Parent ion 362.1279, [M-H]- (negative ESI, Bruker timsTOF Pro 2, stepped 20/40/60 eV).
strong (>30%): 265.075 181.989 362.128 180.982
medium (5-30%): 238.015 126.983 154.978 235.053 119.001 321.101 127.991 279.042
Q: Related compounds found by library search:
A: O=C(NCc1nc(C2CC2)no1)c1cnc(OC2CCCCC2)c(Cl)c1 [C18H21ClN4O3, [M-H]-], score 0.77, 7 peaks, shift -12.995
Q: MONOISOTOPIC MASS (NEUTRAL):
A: 363.1350
Q: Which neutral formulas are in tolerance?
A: C18H22ClN3O3 (+0.6 ppm), C10H26ClN5O5S (+2.4 ppm), C13H22ClF4N3O2 (+4.2 ppm), C11H27ClN3O6P (+7.1 ppm); 85 CHNOPSFCl formulas within 10 ppm
Q: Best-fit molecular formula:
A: C18H22ClN3O3
Q: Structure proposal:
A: CCc1onc(C)c1NC(=O)c1cnc(OC2CCCCC2)c(Cl)c1
Q: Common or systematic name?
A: 5-chloro-6-(cyclohexyloxy)-N-(5-ethyl-3-methyl-1,2-oxazol-4-yl)pyridine-3-carboxamide
